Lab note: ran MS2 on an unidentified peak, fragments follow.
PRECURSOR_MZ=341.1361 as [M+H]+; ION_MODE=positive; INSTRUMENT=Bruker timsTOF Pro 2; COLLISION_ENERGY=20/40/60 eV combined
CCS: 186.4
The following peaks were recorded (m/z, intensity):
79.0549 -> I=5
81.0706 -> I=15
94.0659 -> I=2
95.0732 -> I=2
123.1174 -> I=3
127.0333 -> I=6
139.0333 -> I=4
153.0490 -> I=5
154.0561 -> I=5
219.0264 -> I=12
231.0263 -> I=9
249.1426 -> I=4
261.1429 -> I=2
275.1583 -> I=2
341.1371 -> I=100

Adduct [M+H]+ -> M = 341.1361 - 1.0073 = 340.1288 Da
Searched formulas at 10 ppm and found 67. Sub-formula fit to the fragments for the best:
C16H24N2O2S2 +2.7 ppm, 100%
C13H20ClF3N4O +3.1 ppm, 97%
C11H16F4N6O2 +5.1 ppm, 97%
m/z 275.1583 unexplained by C11H16F4N6O2; explained by C16H24N2O2S2 as C16H23N2S+.
Of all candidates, C16H24N2O2S2 explains the product ions best (+2.7 ppm, RDBE 6).
Assigned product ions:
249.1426 C14H21N2S+, loss of C2H4O2S
154.0561 C7H10N2S+, loss of C9H15O2S
153.0490 C7H9N2S+, loss of C9H16O2S
139.0333 C6H7N2S+, loss of C10H18O2S
127.0333 C5H7N2S+, loss of C11H18O2S
81.0706 C6H9+, loss of C10H16N2O2S2
79.0549 C6H7+, loss of C10H18N2O2S2
So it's O=S1(=O)CCC(c2csc(NCC3CCC4(CC3)CC4)n2)C1, which fits C16H24N2O2S2.
